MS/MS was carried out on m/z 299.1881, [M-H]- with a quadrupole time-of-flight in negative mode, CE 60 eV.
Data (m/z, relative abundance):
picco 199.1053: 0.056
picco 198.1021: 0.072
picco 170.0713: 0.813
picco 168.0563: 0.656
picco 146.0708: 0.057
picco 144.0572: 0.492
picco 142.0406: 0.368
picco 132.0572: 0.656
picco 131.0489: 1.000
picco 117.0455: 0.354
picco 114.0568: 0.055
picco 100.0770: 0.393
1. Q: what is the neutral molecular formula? C17H24N4O
2. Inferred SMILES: CC(C)(C)C(=O)NC1CCCN(c2nc3ccccc3[nH]2)C1
